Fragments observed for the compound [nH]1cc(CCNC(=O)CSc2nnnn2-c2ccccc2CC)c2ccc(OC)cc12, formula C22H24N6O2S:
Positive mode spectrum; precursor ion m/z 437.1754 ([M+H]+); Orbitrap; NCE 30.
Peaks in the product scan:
192.047 / 100
230.105 / 80
174.091 / 42 "C11H12NO+"
160.075 / 16 "C10H10NO+"
173.083 / 13
204.047 / 7
202.086 / 6 "C12H12NO2+"
219.058 / 6 "C11H11N2OS+"
246.058 / 5 "C13H12NO2S+"
221.074 / 5 "C11H13N2OS+"
234.058 / 4 "C12H12NO2S+"
229.097 / 3 "C13H13N2O2+"
218.063 / 3 "C12H12NOS+"
206.063 / 3
200.070 / 3 "C12H10NO2+"
189.102 / 3 "C11H13N2O+"
